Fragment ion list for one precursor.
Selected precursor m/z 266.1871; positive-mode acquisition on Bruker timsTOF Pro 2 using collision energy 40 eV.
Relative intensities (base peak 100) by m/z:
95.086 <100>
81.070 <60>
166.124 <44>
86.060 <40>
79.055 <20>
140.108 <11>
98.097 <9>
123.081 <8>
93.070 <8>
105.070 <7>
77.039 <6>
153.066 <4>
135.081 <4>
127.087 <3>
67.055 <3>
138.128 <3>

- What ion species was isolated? [M+H]+
- What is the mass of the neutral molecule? 265.1790
- What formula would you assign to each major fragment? 95.086 C7H11+; 86.060 C4H8NO+; 81.070 C6H9+
- The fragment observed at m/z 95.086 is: C7H11+
- How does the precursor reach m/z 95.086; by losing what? C7H13N3O2
- Proposed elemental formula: C14H23N3O2
- Structure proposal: Cc1noc(C)c1N(C)C(=O)CC1CCCCC1N
